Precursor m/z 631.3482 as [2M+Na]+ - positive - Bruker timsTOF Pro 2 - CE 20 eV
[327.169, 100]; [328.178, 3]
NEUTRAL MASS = 304.1787
FORMULA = C17H24N2O3
FRAGMENTS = 327.169 C17H24N2NaO3+
